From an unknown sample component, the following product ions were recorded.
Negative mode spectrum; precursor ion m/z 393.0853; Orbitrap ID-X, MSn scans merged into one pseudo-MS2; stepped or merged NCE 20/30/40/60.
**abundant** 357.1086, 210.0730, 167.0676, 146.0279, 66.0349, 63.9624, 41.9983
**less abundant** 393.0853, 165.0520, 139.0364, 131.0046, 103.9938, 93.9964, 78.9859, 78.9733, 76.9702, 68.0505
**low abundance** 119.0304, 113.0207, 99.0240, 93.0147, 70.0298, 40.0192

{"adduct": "[M+Cl]-", "formula": "C16H20F2N2O3S", "groups": "amide, sulfonamide, benzene ring, aryl fluoride", "smiles": "CC1(c2ccc(F)c(F)c2)CC1C(=O)NC1CC(NS(C)(=O)=O)C1"}
